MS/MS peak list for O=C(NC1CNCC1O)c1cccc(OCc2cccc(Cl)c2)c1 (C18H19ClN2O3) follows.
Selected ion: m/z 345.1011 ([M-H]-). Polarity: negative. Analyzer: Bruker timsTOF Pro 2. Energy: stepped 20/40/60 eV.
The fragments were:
92.0266 2
93.0352 4 C6H5O-
147.0326 3
148.0400 11 C8H6NO2-
160.0395 12 C9H6NO2-
162.0559 27 C9H8NO2-
219.0774 25 C11H11N2O3-
220.0848 7 C11H12N2O3-
233.0931 8 C12H13N2O3-
345.1009 100 C18H18ClN2O3-
